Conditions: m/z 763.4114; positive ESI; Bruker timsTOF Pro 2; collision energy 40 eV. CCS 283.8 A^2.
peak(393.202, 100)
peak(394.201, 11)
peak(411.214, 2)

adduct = [2M+Na]+
formula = C19H26N6O2
fragments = 393.202 C19H26N6NaO2+
